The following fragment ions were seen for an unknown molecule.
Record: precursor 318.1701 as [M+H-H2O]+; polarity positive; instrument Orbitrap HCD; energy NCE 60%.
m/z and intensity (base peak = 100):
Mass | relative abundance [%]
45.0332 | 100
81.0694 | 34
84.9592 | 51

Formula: C18H25NO5
Smiles: CCOCCOc1cccc(NC(=O)C2CCCCC2C(=O)O)c1
Name: 2-{[3-(2-ethoxyethoxy)anilino]carbonyl}cyclohexanecarboxylic acid
